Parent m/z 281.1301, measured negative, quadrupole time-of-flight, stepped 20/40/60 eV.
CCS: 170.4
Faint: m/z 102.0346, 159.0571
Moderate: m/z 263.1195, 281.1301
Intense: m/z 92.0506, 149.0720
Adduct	[M-H]-
Formula	C17H18N2O2
Groups	amide; benzene ring
Smiles	CNC(=O)c1ccccc1NC(=O)CCc1ccccc1
